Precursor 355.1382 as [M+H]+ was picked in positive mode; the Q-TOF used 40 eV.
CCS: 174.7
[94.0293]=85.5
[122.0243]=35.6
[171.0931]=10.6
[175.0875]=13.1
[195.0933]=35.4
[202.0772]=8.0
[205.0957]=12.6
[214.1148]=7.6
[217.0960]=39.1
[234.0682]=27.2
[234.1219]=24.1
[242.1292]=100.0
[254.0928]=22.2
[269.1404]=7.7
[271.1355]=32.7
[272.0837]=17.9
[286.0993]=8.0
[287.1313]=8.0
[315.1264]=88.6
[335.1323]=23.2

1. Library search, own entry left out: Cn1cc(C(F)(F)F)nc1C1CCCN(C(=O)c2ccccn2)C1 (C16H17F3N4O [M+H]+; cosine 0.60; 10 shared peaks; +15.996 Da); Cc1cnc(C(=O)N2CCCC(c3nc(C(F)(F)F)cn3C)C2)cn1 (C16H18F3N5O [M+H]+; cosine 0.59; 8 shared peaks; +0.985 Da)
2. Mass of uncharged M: 354.1304
3. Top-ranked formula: C16H17F3N4O2
4. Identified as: 6-{3-[1-methyl-4-(trifluoromethyl)-1H-imidazol-2-yl]piperidine-1-carbonyl}-1,2-dihydropyridin-2-one
5. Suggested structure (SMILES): Cn1cc(C(F)(F)F)nc1C1CCCN(C(=O)c2cccc(=O)[nH]2)C1
